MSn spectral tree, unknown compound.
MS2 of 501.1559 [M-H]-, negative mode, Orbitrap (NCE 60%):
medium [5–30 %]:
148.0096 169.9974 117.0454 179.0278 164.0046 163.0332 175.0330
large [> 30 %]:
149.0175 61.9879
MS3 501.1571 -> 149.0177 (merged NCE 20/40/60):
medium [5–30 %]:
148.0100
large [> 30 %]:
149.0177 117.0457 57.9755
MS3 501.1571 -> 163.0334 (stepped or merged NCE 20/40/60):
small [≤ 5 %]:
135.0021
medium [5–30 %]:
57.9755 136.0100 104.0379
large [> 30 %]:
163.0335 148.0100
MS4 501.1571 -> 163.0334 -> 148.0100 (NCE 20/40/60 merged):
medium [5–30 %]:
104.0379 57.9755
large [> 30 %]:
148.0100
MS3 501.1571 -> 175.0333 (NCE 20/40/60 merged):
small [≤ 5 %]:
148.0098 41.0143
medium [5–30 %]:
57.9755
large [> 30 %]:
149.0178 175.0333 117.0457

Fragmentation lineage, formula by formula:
C23H29N6OS3- -(C16H24N4OS2)-> C7H5N2S-
C23H29N6OS3- -(C15H22N4OS2)-> C8H7N2S- -(CH3)-> C7H4N2S-
C23H29N6OS3- -(C14H22N4OS2)-> C9H7N2S-
Empirical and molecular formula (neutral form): C23H30N6OS3. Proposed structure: CSc1cc(C)nc(SC)c1NC(=O)CN1CCN(CCSc2nc3ccccc3[nH]2)CC1.
